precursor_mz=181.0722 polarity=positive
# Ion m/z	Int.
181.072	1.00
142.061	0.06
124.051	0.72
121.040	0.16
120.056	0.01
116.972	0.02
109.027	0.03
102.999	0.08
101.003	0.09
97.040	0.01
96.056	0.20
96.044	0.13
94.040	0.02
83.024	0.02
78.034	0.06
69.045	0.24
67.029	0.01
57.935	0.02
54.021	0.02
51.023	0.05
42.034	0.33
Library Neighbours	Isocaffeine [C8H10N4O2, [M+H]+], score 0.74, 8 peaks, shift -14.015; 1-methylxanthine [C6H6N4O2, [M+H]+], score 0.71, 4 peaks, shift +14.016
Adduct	[M+H]+
Neutral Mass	180.0647
Candidate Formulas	C7H8N4O2 (+1.1 ppm), C7H16OS2 (+3.7 ppm)
Formula	C7H8N4O2
Class	Organoheterocyclic compounds > Imidazopyrimidines > Purines and purine derivatives
Np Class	Alkaloids / Pseudoalkaloids
Smiles	Cn1c(=O)c2[nH]cnc2n(C)c1=O
Name	theophylline
Reported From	Paullinia cupana, Ilex paraguariensis, Theobroma cacao, Camellia sinensis and others
Instrument	Orbitrap ID-X, MSn scans merged into one pseudo-MS2
Collision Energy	merged NCE 20/40/45/60
